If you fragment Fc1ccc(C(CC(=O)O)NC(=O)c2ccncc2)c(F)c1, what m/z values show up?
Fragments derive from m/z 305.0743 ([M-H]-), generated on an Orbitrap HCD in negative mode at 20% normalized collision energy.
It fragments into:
41.998 7
121.040 100
137.040 14
305.074 5
